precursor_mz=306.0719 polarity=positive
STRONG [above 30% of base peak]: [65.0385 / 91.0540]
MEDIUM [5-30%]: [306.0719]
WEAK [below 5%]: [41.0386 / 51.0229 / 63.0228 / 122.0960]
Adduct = [M+H]+
Neutral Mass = 305.0641
Formula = C16H16ClNOS
Rdbe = 9
Smiles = CN(Cc1ccccc1)C(=O)CSc1ccc(Cl)cc1
Name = N-Benzyl-2-[(4-chlorophenyl)sulfanyl]-N-methylacetamide
Instrument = Orbitrap ID-X, MSn scans merged into one pseudo-MS2
Collision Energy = NCE 20/30/40/60 merged
